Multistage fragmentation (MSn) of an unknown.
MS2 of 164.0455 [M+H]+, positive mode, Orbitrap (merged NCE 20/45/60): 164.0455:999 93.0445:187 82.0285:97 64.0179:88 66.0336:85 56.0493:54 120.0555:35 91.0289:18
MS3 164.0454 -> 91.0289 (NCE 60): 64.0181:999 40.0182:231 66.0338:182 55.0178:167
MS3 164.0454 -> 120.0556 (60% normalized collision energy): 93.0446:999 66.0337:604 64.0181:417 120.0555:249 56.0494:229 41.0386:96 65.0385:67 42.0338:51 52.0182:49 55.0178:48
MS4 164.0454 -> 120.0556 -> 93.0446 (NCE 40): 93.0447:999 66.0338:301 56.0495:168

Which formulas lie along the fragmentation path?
C7H6N3O2+ -(CO2)-> C6H6N3+ -(CHN)-> C5H5N2+
Q: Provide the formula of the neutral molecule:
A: C7H5N3O2
Q: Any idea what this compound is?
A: [1,2,4]TRIAZOLO[4,3-A]PYRIDINE-5-CARBOXYLIC ACID
Q: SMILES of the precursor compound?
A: O=C(O)c1cccc2nncn12
